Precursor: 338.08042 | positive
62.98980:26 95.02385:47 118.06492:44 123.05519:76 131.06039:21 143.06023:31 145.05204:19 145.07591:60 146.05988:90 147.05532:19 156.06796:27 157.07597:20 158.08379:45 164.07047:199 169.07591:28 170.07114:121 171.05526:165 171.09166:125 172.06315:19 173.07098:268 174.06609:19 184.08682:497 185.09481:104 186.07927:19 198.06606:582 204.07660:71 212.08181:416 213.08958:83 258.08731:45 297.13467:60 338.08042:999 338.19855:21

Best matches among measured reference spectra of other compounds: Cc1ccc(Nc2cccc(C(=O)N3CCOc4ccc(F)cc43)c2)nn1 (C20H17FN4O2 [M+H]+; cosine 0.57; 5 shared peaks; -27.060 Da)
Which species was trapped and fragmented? [M+H]+
Formula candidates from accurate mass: C14H15N3O5S (-0.3 ppm), C12H17F2N3O2S2 (+0.4 ppm), C9H18F2NO8P (-2.0 ppm), C9H10F3N7O4 (-4.4 ppm); 47 CHNOPSFCl formulas within 5 ppm
Proposed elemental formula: C14H15N3O5S
Precursor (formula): C14H16N3O5S+
For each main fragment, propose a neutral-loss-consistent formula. 212.08181 C12H10N3O+; 198.06606 C11H8N3O+; 184.08682 C11H10N3+; 173.07098 C10H9N2O+; 171.05526 C10H7N2O+
RDBE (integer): 9
Structure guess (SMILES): O=S(C)(=O)C(C)C(=O)Nc1cccc(-n2ccc(C(=O)O)n2)c1
Compound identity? 1-[3-(2-methanesulfonylpropanamido)phenyl]-1H-pyrazole-3-carboxylic acid
MS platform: Orbitrap ID-X
Energy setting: NCE 20/45/60 merged
